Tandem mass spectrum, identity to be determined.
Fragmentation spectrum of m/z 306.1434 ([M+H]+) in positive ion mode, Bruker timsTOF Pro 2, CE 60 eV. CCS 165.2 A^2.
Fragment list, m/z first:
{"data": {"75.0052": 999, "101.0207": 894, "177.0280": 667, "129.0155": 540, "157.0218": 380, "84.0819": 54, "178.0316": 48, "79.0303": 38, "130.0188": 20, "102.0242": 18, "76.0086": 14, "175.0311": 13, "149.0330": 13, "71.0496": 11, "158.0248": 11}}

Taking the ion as [M+H]+, the neutral mass is 306.1434 - 1.0073 = 305.1361 Da.
Elemental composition C13H18F3N3O2 (+3.3 ppm, RDBE 5), picked from 25 formulas within 10 ppm.
My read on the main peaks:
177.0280 C6H4F3N2O+, loss of C7H15NO
84.0819 C5H10N+, loss of C8H9F3N2O2
Here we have N-(3-ethoxycyclobutyl)-N,4-dimethyl-3-(trifluoromethyl)-1H-pyrazole-5-carboxamide, C13H18F3N3O2, whose SMILES is CCOC1CC(N(C)C(=O)c2[nH]nc(C(F)(F)F)c2C)C1.
